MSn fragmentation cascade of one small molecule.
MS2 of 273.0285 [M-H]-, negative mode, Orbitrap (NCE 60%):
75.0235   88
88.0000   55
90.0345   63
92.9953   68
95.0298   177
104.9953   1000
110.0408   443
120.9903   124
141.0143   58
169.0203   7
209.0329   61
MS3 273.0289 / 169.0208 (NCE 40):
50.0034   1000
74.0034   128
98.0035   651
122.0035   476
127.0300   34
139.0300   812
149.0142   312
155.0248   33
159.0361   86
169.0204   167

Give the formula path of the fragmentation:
C11H5F4N2O2-, minus CH3F3O2 gives C10H2FN2-
formula	C11H6F4N2O2
smiles	O=C(O)c1cnn(-c2ccccc2F)c1C(F)(F)F
